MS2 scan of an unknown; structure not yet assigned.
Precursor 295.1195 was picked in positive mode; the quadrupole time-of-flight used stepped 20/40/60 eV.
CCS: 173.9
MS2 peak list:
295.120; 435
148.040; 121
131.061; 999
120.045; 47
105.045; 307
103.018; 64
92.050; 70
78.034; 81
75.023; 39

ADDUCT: [M+H]+
PRECURSOR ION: C16H15N4O2+
FRAGMENTS: 148.040 C8H6NO2+, 131.061 C8H7N2+, 120.045 C7H6NO+, 103.018 C7H3O+, 92.050 C6H6N+, 75.023 C6H3+
FORMULA: C16H14N4O2
SMILES: NC(=O)c1cccc(C(=O)NCc2cn3ccccc3n2)c1
